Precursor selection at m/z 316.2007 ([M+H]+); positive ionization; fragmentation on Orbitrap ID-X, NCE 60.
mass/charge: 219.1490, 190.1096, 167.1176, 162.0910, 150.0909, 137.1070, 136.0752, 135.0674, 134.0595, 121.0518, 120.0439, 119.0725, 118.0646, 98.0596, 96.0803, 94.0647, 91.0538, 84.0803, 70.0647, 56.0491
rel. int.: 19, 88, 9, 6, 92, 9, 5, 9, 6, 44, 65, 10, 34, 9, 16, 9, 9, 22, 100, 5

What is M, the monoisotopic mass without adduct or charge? 315.1947. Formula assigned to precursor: C18H26N3O2+. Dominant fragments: 219.1490 C13H19N2O+; 190.1096 C11H14N2O+; 150.0909 C9H12NO+; 121.0518 C7H7NO+; 120.0439 C7H6NO+; 118.0646 C8H8N+; 84.0803 C5H10N+; 70.0647 C4H8N+. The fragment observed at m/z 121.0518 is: C7H7NO+. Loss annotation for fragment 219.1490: C5H7NO. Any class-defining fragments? 70.0647 = pyrrolinium (proline/pyrrolidine immonium). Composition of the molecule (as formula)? C18H25N3O2. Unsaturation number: 8. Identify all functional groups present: lactam, methoxy, tertiary amine, aniline nitrogen, benzene ring, piperazine. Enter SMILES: COc1ccccc1N1CCN(C2CCN(C3CC3)C2=O)CC1.
